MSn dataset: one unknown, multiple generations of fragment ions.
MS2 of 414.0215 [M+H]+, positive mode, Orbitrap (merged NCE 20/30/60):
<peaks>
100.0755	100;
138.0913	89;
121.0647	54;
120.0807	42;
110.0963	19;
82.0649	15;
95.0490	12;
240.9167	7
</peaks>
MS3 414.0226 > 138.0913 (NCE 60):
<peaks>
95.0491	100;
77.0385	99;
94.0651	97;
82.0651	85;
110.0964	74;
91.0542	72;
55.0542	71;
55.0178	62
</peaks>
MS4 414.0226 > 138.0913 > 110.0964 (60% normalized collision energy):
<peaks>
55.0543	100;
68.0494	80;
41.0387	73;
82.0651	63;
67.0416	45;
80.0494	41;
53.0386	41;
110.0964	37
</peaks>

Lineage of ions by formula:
C16H18BrClN3O3+ -(C8H6BrClN2O2)-> C8H12NO+ -(CO)-> C7H12N+
Top-ranked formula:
C16H17BrClN3O3
Any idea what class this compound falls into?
Organoheterocyclic compounds > Diazanaphthalenes > Benzodiazines
Identify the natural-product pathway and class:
Alkaloids > Anthranilic acid alkaloids > Quinazoline alkaloids
Common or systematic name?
Halofuginone
Annotated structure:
O=C(CC1NCCCC1O)Cn1cnc2cc(Br)c(Cl)cc2c1=O
Biological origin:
Hydrangea febrifuga
